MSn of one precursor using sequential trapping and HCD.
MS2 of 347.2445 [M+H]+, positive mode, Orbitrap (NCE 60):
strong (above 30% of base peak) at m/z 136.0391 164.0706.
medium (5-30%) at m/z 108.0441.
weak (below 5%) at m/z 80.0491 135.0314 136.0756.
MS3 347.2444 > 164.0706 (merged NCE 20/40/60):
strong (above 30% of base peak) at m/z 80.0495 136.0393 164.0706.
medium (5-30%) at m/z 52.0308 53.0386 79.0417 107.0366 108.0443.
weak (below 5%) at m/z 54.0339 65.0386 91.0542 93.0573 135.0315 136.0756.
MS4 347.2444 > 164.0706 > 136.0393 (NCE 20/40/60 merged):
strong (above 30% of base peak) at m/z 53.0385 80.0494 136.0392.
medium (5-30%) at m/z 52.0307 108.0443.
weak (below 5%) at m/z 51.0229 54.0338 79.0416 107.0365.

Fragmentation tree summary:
C19H31N4O2+ -(C10H21N3)-> C9H10NO2+ -(C2H4)-> C7H6NO2+
formula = C19H30N4O2
smiles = CCOc1cc(C(=O)N2CCC(N3CCN(C)CC3)CC2)ccc1N
name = (4-amino-3-ethoxyphenyl)(4-(4-methylpiperazin-1-yl)piperidin-1-yl)methanone
